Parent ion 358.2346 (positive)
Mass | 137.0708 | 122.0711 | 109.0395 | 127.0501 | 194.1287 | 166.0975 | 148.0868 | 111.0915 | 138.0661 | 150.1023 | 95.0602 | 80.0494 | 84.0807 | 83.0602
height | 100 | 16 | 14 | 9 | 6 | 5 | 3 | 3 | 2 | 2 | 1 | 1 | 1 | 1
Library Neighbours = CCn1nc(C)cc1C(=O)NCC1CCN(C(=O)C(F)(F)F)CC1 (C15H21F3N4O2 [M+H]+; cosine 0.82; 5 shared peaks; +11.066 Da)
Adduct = [M+H]+
Neutral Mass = 357.2277
Formula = C18H27N7O
Fragments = 194.1287 C10H16N3O+; 166.0975 C8H12N3O+; 137.0708 C7H9N2O+; 122.0711 C6H8N3+; 109.0395 C5H5N2O+
Rdbe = 9
Groups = amide, tertiary amine, piperazine, pyrazole, pyrimidine
Smiles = CCn1nc(C)cc1C(=O)NCCCN1CCN(c2ncccn2)CC1
Instrument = Orbitrap ID-X
Collision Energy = NCE 60%
